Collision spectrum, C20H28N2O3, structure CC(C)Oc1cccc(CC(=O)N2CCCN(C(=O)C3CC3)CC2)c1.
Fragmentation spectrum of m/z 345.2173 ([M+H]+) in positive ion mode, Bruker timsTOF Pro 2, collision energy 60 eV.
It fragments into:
69.0336 (2, C4H5O+), 73.0763 (2), 77.0389 (18, C6H5+), 79.0545 (5, C6H7+), 84.0813 (3, C5H10N+), 98.0602 (3, C5H8NO+), 101.1076 (57, C5H13N2+), 107.0495 (100, C7H7O+), 126.0916 (8, C7H12NO+), 149.0964 (9, C10H13O+)
